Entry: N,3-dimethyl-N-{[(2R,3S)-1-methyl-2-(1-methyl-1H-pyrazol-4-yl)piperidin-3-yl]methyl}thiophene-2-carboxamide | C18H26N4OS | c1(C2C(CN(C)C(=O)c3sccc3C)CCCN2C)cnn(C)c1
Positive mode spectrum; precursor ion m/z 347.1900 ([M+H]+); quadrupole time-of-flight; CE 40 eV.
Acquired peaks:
|m/z|INTENSITY|ion|
|:---|:---|:---|
|288.1536|2|C16H22N3S+|
|192.1502|19|C11H18N3+|
|161.1082|11|C10H13N2+|
|149.1083|11|C9H13N2+|
|135.0926|62|C8H11N2+|
|127.0025|5||
|125.0064|100|C6H5OS+|
|120.0684|3|C7H8N2+|
|110.0973|12|C7H12N+|
|108.0815|7|C7H10N+|
|107.0738|2|C7H9N+|
|96.0817|4|C6H10N+|
|95.0611|38|C5H7N2+|
|94.0658|4|C6H8N+|
|93.0451|2|C5H5N2+|
|79.0543|2|C6H7+|
Collision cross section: 182.1
